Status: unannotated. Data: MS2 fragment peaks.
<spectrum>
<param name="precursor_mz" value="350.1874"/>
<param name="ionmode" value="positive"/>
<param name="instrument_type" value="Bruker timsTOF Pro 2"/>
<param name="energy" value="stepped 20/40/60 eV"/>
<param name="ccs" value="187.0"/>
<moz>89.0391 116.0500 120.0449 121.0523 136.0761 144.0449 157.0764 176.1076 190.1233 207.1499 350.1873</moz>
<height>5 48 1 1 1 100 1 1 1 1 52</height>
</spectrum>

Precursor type [M+H]+; M(neutral) = 350.1874 - 1.0073 = 349.1801 Da.
Candidates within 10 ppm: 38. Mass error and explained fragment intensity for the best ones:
C14H23N9S +1.2 ppm, 100%
C21H23N3O2 +3.1 ppm, 100%
C16H24ClN7 +5.6 ppm, 100%
Fragment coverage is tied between C21H23N3O2 and C14H23N9S; the assignment is C21H23N3O2 (+3.1 ppm, RDBE 12).
Diagnostic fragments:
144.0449 C9H6NO+, loss of C12H18N2O
116.0500 C8H6N+, loss of C13H18N2O2
89.0391 C7H5+, loss of C14H19N3O2
These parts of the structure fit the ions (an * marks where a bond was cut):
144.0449 *C(=O)c1ccc2cc[nH]c2c1
116.0500 *c1ccc2cc[nH]c2c1
The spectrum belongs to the C21H23N3O2 compound c1cccc(OC)c1N1CCC(CNC(=O)c2ccc3cc[nH]c3c2)C1.
